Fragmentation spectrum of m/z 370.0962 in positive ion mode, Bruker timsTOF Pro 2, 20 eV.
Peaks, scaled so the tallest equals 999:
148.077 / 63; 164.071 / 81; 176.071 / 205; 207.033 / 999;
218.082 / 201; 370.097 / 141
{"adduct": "[M+H]+", "neutral_mass": "369.0880", "precursor_ion": "C19H17ClN3O3+", "fragments": "207.033 C10H8ClN2O+, 176.071 C10H10NO2+, 164.071 C9H10NO2+, 148.077 C9H10NO+", "formula": "C19H16ClN3O3", "rdbe": "13", "groups": "lactam; benzene ring; aryl chloride", "smiles": "CC1Oc2ccccc2N(CCc2nc(-c3ccccc3Cl)no2)C1=O"}
